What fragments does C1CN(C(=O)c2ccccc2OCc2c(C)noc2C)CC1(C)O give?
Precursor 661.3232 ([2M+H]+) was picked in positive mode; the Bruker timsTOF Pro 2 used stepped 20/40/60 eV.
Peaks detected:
* 222.1138 (100)
* 110.0601 (35)
* 331.1645 (28)
* 84.0803 (16)
* 204.1017 (5)
* 121.0272 (4)
* 102.0923 (4)
* 68.0503 (3)
* 223.1215 (2)
Collision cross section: 242.9
